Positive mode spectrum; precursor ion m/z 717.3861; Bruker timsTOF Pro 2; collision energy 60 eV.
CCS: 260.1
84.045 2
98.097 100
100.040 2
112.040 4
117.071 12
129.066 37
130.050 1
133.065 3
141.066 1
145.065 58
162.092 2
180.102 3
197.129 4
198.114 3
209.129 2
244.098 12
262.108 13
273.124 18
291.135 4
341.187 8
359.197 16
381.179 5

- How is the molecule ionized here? [2M+H]+
- What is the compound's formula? C20H26N2O4
- Parent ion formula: C40H53N4O8+
- Hydrogen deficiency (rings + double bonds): 9
- Assigned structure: O=C(O)C(CNC(=O)C1CC(=O)N(C2CCCC2)C1)Cc1ccccc1
